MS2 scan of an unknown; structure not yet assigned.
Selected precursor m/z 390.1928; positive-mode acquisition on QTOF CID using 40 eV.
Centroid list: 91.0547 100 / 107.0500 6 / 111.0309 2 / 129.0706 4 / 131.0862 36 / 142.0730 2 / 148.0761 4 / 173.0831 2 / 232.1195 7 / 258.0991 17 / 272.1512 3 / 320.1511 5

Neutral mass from [M+H]+: 390.1928 - 1.0073 = 389.1855 Da.
Elemental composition C22H23N5O2 (+0.9 ppm, RDBE 14), picked from 75 formulas within 10 ppm.
Product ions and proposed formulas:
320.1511 C18H18N5O+, loss of C4H6O
258.0991 C12H12N5O2+, loss of C10H12
232.1195 C11H14N5O+, loss of C11H10O
131.0862 C10H11+, loss of C12H13N5O2
91.0547 C7H7+, loss of C15H17N5O2; benzyl/tropylium
Fragmentation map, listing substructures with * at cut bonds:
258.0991 *C(=O)Nc1ncn(CC(=O)NCc2ccccc2)n1
232.1195 *Nc1ncn(CC(=O)NCc2ccccc2)n1
131.0862 *C(c1ccccc1)C1CC1
91.0547 *Cc1ccccc1
Answer: C22H23N5O2, C(=O)(Cn1cnc(NC(=O)C(c2ccccc2)C2CC2)n1)NCc1ccccc1
